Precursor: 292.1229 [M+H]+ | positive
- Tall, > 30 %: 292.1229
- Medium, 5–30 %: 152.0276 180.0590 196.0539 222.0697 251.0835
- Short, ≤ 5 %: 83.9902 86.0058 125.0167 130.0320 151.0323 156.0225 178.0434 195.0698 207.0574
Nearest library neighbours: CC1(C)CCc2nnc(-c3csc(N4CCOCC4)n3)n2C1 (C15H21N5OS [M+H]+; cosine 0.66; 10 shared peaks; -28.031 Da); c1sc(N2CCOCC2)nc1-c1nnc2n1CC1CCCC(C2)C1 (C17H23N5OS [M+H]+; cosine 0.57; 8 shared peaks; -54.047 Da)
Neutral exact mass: 291.1154
Possible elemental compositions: C13H17N5OS (+0.8 ppm), C8H20F2N3O4P (-1.1 ppm), C9H20ClF2N3O3 (-1.7 ppm), C12H19ClFN3O2 (+2.2 ppm), C10H15F6N3 (-4.8 ppm); 13 CHNOPSFCl formulas within 5 ppm
Predicted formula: C13H17N5OS
Major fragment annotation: 251.0835 C10H13N5OS+, 83.9902 C3H2NS+
Total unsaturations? 8
SMILES: c1sc(N2CCOCC2)nc1-c1nnc2n1CCCC2
Which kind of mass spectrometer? Orbitrap ID-X, MSn scans merged into one pseudo-MS2
Collision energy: stepped or merged NCE 20/40/60
